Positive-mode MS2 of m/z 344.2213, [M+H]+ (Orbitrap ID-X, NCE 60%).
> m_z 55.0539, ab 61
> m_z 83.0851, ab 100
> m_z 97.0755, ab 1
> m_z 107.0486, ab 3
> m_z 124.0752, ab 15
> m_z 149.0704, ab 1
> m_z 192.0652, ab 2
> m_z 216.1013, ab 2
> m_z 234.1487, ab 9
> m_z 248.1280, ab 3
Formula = C21H29NO3
Fragments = 248.1280 C14H18NO3+; 234.1487 C14H20NO2+; 124.0752 C7H10NO+; 83.0851 C6H11+; 55.0539 C4H7+
Smiles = C(=O)(Oc1ccc(NC(=O)C2CCCCC2)c(C)c1)C1CCCCC1
